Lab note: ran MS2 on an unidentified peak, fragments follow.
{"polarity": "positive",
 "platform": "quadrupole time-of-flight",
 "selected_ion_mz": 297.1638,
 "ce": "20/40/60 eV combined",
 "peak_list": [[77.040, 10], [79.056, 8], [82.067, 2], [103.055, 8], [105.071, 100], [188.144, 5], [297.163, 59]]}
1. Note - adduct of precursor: [M+H]+
2. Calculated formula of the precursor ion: C15H25N2O2S+
3. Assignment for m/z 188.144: C13H18N+
4. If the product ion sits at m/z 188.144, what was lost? C2H7NO2S
5. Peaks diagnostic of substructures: 77.040 = phenyl
6. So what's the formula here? C15H24N2O2S
7. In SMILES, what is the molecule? CCS(=O)(=O)NC1CCN(Cc2ccccc2C)CC1
8. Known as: N-{1-[(2-methylphenyl)methyl]piperidin-4-yl}ethane-1-sulfonamide
